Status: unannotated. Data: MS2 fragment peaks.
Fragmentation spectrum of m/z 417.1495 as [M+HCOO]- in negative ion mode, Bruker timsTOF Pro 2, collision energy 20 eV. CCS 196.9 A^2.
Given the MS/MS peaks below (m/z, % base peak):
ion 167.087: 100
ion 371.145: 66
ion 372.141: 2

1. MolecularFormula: C20H24N2O3S
2. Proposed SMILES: O=C(NCCN1CCS(=O)(=O)CC1)C(c1ccccc1)c1ccccc1
